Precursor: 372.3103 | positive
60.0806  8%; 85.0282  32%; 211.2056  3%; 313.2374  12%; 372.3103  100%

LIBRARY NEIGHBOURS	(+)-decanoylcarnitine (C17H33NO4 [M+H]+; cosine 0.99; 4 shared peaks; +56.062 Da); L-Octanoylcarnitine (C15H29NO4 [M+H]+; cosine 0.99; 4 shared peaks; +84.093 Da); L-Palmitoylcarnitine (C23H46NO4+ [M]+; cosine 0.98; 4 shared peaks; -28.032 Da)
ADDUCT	[M]+
FORMULA	C21H42NO4+
CLASS	Quaternary ammonium salts
NAME	Tetradecanoylcarnitine
SMILES	CCCCCCCCCCCCCC(=O)OC(CC(=O)O)C[N+](C)(C)C
MAIN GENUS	Homo
INSTRUMENT	Orbitrap ID-X
COLLISION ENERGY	20% (normalized)
